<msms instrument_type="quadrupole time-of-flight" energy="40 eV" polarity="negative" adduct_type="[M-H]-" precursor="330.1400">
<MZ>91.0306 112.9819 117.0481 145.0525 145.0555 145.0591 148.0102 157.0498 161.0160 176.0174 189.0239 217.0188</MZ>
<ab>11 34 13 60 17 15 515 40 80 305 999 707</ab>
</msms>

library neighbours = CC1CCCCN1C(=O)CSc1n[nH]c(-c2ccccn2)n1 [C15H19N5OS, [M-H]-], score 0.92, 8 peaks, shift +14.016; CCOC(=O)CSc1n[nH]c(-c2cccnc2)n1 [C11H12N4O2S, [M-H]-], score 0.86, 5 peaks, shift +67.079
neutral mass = 331.1467
candidate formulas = C16H21N5OS (+1.8 ppm), C14H23FN3O3P (+3.5 ppm), C10H23F2N5O3S (-5.1 ppm), C10H24Cl2FN7 (+5.6 ppm); 43 CHNOPSFCl formulas within 10 ppm
formula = C16H21N5OS
fragments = 217.0188 C9H5N4OS-, 189.0239 C8H5N4S-, 145.0525 C7H5N4-
smiles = CC1CCCC(C)N1C(=O)CSc1n[nH]c(-c2ccccn2)n1
